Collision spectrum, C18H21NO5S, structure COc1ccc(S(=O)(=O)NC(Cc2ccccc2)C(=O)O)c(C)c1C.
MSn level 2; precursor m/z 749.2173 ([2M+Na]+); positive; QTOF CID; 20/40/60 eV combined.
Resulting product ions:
intense, over 30%	120.0814 [C8H10N+] / 386.1040 [C18H21NNaO5S+]
moderate, 5 to 30%	199.0414 [C9H11O3S+]
faint, up to 5%	135.0823
Collision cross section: 265.1
